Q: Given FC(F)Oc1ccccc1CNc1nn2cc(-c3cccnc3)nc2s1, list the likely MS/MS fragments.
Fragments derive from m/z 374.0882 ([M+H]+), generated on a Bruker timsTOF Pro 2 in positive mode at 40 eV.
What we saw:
strong (>30%): 104.0498 [C7H6N+] 176.0280 217.0419 228.0341 [C10H6N5S+] 374.0893 [C17H14F2N5OS+]
medium (5-30%): 118.0529 162.0250 248.0407
CCS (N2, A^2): 191.3
